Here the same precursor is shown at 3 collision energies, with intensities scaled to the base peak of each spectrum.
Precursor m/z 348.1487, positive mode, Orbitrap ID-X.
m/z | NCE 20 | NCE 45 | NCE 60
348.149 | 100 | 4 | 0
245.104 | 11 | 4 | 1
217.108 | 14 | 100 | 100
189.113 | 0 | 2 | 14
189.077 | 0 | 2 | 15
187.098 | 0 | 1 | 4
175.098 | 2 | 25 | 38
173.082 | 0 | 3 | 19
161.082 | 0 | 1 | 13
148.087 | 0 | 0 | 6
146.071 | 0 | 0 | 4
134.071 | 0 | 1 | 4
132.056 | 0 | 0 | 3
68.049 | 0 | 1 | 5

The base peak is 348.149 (C16H22N5O2S+) when the collision energy is low and 217.108 (C11H13N4O+) when it is high.
{"adduct": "[M+H]+", "fragments": "245.104 C12H13N4O2+; 217.108 C11H13N4O+; 189.113 C10H13N4+; 189.077 C9H9N4O+; 175.098 C9H11N4+; 173.082 C9H9N4+; 161.082 C8H9N4+", "formula": "C16H21N5O2S", "smiles": "Cc1cc2c(N3CCOC(C(=O)N4CCSCC4)C3)nccn2n1"}
